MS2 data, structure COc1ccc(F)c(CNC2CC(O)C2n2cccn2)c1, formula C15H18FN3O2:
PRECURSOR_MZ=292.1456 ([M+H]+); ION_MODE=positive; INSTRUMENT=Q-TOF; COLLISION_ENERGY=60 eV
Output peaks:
- 81.0446 : 40 (C4H5N2+)
- 82.0525 : 41 (C4H6N2+)
- 83.0291 : 531 (C5H4F+)
- 89.0386 : 60 (C7H5+)
- 91.0543 : 164 (C7H7+)
- 95.0295 : 81 (C6H4F+)
- 96.0371 : 507 (C6H5F+)
- 109.0450 : 999 (C7H6F+)
- 111.0565 : 34
- 124.0321 : 99
- 139.0557 : 367 (C8H8FO+)
